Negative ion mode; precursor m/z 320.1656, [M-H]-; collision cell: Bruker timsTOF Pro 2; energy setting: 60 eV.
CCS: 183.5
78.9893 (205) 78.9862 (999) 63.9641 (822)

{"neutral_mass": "321.1722", "formula": "C13H27N3O4S", "precursor_ion": "C13H26N3O4S-", "smiles": "CC(C)(C)C(O)CN1CCN(C(=O)CNS(C)(=O)=O)CC1"}
